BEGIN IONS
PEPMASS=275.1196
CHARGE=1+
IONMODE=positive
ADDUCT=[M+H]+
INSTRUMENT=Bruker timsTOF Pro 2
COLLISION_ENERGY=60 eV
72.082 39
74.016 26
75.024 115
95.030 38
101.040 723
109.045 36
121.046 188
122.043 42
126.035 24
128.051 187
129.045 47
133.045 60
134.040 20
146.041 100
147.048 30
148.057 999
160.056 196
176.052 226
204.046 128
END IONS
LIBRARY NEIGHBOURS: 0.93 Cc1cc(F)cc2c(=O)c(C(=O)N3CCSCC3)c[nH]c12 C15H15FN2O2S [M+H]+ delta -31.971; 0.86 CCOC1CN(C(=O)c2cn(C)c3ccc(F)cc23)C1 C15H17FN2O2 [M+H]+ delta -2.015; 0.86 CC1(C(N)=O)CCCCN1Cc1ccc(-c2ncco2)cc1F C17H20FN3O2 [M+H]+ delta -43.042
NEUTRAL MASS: 274.1118
FORMULA: C15H15FN2O2
FRAGMENTS: 204.046 C11H7FNO2+; 176.052 C10H7FNO+; 160.056 C10H7FN+; 148.057 C9H7FN+; 146.041 C9H5FN+
SMILES: Cc1cc(F)cc2c(=O)c(C(=O)N3CCCC3)c[nH]c12
